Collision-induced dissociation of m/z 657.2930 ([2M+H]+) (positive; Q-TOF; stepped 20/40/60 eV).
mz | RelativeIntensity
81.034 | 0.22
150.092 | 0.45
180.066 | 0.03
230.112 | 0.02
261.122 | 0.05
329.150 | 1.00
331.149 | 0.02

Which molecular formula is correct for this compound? C18H20N2O4. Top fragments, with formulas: 329.150 C18H21N2O4+; 150.092 C9H12NO+; 81.034 C5H5O+. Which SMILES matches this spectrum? CCOc1ccc(N2CC(C(=O)NCc3ccco3)CC2=O)cc1.
